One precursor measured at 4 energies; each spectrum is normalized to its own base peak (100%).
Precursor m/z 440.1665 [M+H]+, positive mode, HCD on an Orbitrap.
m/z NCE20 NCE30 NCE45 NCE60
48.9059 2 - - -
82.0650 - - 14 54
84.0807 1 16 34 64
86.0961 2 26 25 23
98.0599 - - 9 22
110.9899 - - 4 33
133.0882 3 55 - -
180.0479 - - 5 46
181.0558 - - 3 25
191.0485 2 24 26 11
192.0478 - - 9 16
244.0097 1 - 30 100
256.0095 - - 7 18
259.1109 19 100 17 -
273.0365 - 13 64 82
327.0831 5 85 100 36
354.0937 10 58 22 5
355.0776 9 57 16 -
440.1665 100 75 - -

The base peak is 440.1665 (C20H30N3O4S2+) when the collision energy is low and 244.0097 (C9H10NO3S2+) when it is high.
Top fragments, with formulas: 355.0776 C15H19N2O4S2+; 354.0937 C15H20N3O3S2+; 327.0831 C14H19N2O3S2+; 273.0365 C10H13N2O3S2+; 259.1109 C11H19N2O3S+; 256.0095 C10H10NO3S2+; 244.0097 C9H10NO3S2+; 191.0485 C6H11N2O3S+
Formula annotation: C20H29N3O4S2
Report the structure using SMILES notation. O=C(NC1CCCC1)C1CCN(S(=O)(=O)c2cc(C(=O)N3CCCC3)cs2)CC1
Substance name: N-CYCLOPENTYL-1-{[4-(PYRROLIDINE-1-CARBONYL)THIOPHEN-2-YL]SULFONYL}PIPERIDINE-4-CARBOXAMIDE
